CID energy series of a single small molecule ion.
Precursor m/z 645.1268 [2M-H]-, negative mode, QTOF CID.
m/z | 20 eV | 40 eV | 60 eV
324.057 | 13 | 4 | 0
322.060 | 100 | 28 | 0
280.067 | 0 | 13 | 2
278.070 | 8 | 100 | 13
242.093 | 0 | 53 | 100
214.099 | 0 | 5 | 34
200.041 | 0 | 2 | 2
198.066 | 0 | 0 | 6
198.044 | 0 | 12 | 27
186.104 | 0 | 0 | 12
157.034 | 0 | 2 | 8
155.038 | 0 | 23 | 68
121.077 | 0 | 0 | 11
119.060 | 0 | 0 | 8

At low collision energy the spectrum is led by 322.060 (C14H13ClN3O4-); at high energy, 242.093 (C13H12N3O2-) takes over.
{"fragments": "322.060 C14H13ClN3O4-, 278.070 C13H13ClN3O2-, 242.093 C13H12N3O2-, 214.099 C12H12N3O-, 198.044 C8H9ClN3O-, 155.038 C7H8ClN2-, 121.077 C7H9N2-", "formula": "C14H14ClN3O4", "smiles": "CC(C)c1ncc(Cl)c(C(=O)NCc2ccc(C(=O)O)o2)n1"}
